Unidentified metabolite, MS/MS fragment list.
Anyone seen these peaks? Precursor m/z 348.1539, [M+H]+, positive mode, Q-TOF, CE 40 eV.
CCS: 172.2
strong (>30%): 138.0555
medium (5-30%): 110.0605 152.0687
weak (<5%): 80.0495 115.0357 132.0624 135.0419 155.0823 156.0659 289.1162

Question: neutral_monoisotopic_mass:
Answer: 347.1457
Question: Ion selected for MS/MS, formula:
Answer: C15H21F3N3O3+
Question: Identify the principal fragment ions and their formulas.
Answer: 152.0687 C6H9F3N+, 138.0555 C7H8NO2+, 115.0357 C6H5F2+, 110.0605 C6H8NO+
Question: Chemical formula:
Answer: C15H20F3N3O3
Question: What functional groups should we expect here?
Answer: amide, piperidine, trifluoromethyl
Question: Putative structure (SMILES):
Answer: CCCc1nc(C(=O)N2CC(NC(C)=O)CCC2C(F)(F)F)co1
